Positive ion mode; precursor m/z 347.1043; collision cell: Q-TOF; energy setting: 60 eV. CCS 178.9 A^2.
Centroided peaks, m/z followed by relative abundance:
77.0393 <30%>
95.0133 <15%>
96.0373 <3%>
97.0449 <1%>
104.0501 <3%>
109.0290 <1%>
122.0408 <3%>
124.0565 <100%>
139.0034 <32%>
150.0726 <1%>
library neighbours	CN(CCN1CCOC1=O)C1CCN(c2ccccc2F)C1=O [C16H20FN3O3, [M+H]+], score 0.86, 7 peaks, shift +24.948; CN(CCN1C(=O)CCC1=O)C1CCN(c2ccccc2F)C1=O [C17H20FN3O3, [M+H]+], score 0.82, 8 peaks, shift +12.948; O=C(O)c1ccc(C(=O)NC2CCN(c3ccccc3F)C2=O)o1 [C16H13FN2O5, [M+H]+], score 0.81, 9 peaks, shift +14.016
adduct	[M+H]+
candidate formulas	C10H21ClFN4O4P (-0.8 ppm), C21H10N6 (+1.0 ppm), C17H15FN2O5 (+1.5 ppm), C20H14N2O4 (+4.8 ppm), C17H24ClFS2 (-6.3 ppm); 102 CHNOPSFCl formulas within 10 ppm
formula	C17H15FN2O5
fragments	124.0565 C7H7FN+; 95.0133 C5H3O2+
smiles	CN(C(=O)c1ccc(C(=O)O)o1)C1CCN(c2ccccc2F)C1=O
